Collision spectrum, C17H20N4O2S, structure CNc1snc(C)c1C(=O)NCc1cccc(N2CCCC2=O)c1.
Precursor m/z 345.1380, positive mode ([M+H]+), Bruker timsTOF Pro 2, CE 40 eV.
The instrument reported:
155.028[100%] C6H7N2OS+; 174.092[12%] C11H12NO+; 114.001[10%]; 86.006[9%]; 157.025[5%]; 129.048[4%] C5H9N2S+; 82.029[4%] C4H4NO+
CCS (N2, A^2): 181.1
